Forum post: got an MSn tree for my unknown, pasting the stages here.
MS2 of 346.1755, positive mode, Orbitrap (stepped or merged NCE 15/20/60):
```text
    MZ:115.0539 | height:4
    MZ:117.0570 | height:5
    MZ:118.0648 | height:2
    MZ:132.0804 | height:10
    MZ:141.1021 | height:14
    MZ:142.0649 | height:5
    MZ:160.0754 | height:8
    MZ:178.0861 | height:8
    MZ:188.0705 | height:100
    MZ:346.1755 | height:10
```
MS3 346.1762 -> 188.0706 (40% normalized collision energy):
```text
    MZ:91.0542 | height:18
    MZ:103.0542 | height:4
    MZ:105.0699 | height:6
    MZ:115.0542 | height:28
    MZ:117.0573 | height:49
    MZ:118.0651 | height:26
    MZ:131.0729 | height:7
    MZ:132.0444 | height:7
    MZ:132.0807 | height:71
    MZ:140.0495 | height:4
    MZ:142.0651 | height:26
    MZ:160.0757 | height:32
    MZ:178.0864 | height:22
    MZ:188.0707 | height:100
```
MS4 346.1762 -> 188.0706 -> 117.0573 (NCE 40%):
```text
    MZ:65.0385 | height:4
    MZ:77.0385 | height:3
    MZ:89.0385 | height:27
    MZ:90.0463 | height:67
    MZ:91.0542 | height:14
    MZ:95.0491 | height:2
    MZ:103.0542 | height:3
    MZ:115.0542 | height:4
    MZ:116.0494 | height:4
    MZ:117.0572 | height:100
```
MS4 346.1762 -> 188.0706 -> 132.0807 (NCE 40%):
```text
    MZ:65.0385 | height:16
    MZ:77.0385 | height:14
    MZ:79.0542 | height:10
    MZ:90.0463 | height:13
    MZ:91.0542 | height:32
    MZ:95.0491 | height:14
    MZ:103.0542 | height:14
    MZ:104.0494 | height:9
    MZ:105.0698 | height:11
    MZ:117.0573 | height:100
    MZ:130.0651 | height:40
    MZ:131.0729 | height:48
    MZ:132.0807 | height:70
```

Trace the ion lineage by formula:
C18H24N3O4+ -(C7H14N2O2)-> C11H10NO2+ -(C3H3O2)-> C8H7N+
C18H24N3O4+ -(C7H14N2O2)-> C11H10NO2+ -(C2O2)-> C9H10N+
- Precursor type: [M+H]+
- Based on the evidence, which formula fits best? C18H23N3O4
- Top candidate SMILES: CC(=O)NCC1CN(C(=O)c2ccc3c(c2)CCC(=O)N3C)CCO1
